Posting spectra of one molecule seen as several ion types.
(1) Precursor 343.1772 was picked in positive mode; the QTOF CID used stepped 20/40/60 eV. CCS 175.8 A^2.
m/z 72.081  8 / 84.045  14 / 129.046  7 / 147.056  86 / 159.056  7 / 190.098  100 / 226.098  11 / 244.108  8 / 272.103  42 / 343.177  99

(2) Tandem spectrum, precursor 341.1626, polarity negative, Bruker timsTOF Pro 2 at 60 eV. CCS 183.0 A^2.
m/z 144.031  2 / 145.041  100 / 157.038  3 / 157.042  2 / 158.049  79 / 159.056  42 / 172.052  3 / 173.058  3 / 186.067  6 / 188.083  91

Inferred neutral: 342.1699 from 343.1772 as [M+H]+; 342.1699 from 341.1626 as [M-H]-
1. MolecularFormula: C18H22N4O3
2. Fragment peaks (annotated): from the [M+H]+ precursor, 272.103 C14H14N3O3+; 226.098 C13H12N3O+; 190.098 C10H12N3O+; 147.056 C8H7N2O+; 84.045 C4H6NO+
3. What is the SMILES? CC(C)N1CC(C(=O)N(C)Cc2nc3ccccc3c(=O)[nH]2)CC1=O
